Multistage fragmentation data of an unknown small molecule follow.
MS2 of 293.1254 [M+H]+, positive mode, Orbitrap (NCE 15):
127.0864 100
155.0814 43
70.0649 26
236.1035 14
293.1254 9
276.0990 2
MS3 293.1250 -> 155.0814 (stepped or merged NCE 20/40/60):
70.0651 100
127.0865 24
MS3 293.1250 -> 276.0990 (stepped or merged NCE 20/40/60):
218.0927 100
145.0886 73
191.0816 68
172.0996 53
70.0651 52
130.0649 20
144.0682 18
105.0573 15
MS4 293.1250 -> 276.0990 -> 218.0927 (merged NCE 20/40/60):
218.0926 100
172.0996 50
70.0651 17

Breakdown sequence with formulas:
C13H17N4O4+ -(C6H6N2O2)-> C7H11N2O2+
C13H17N4O4+ -(H3N)-> C13H14N3O4+ -(C2H2O2)-> C11H12N3O2+
Provide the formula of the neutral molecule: C13H16N4O4
Molecular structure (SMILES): NCC(=O)N1CCCC1C(=O)Nc1ccc([N+](=O)[O-])cc1
